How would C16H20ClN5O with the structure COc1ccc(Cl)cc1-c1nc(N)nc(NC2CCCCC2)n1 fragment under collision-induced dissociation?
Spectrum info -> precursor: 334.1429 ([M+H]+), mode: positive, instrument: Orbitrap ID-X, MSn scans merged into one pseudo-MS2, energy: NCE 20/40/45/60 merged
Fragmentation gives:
43.029 13
55.054 3 C4H7+
68.024 6
85.051 5
125.003 10
141.010 5 C7H6ClO+
152.997 26
168.021 5
185.048 3
196.027 4
209.046 17 C11H5N4O+
220.038 4 C9H7ClN5+
236.033 3 C9H7ClN5O+
237.041 100 C9H8ClN5O+
252.064 60 C10H11ClN5O+
334.143 66 C16H21ClN5O+
